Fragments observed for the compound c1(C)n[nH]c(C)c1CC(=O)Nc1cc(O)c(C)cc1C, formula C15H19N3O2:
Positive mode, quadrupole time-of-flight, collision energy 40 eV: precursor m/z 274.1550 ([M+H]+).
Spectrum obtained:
│ # │ MZ │ Relative (%) │ annotation │
│ 1 │ 68.0503 │ 4 │  │
│ 2 │ 109.0765 │ 100 │ C6H9N2+ │
│ 3 │ 121.0655 │ 15 │ C8H9O+ │
│ 4 │ 123.0688 │ 16 │ C7H9NO+ │
│ 5 │ 137.0723 │ 3 │ C7H9N2O+ │
│ 6 │ 138.0919 │ 11 │ C8H12NO+ │
CCS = 172.7
